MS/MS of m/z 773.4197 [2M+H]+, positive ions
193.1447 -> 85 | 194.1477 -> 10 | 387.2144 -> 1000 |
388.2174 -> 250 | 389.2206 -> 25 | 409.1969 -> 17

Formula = C19H26N6O3
Fragments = 387.2144 C19H27N6O3+; 193.1447 C10H17N4+
Groups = amide, imide, urea, piperidine
Smiles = O=C(CN1C(=O)NC2(CCCC2)C1=O)N1CCCC(c2nnc3n2CCC3)C1
Instrument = Bruker timsTOF Pro 2
Collision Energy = stepped 20/40/60 eV
Ccs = 266.8
